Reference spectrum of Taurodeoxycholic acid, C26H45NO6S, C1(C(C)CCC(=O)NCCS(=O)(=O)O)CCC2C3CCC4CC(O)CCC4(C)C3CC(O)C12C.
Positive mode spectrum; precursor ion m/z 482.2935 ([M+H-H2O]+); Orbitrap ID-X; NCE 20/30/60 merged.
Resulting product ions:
intense (>30%) at m/z 81.0697 [C6H9+], 95.0854 [C7H11+], 107.0853 [C8H11+], 126.0218 [C2H8NO3S+], 464.2846 [C26H42NO4S+].
moderate (5-30%) at m/z 93.0696 [C7H9+], 105.0696 [C8H9+], 119.0857 [C9H11+].
